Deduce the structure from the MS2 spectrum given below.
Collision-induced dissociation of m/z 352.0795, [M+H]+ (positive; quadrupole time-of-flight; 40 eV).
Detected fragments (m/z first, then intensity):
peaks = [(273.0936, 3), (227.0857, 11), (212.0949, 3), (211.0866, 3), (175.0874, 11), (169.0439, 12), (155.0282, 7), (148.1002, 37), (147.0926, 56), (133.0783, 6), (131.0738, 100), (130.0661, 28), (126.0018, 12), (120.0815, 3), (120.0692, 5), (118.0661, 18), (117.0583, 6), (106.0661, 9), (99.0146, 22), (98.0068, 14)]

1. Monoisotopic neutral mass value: 351.0711
2. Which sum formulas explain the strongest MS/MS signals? 148.1002 C9H12N2+; 147.0926 C9H11N2+; 131.0738 C9H9N+
3. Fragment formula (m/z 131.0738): C9H9N+
4. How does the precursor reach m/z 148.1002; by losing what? C6H6NO3S2
5. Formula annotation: C15H17N3O3S2
6. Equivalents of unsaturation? 9
7. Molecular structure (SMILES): CS(=O)(=O)N1CCN(C(=O)Cc2cncs2)Cc2ccccc21
